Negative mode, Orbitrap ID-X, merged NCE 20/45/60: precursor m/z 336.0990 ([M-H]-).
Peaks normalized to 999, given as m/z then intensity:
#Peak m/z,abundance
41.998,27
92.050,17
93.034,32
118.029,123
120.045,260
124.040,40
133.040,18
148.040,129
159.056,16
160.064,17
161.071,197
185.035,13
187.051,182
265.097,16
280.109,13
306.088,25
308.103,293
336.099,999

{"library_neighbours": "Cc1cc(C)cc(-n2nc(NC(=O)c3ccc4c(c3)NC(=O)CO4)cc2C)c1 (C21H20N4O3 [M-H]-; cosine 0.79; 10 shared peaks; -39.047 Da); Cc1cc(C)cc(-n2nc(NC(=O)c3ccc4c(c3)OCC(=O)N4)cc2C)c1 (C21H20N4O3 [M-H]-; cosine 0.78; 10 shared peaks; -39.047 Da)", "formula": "C18H15N3O4", "fragments": "308.103 C17H14N3O3-; 187.051 C10H7N2O2-; 161.071 C9H9N2O-; 148.040 C8H6NO2-; 120.045 C7H6NO-; 118.029 C7H4NO-; 93.034 C6H5O-", "smiles": "O=C1CCc2cc(NC(=O)c3ccc4c(c3)OCC(=O)N4)ccc2N1"}
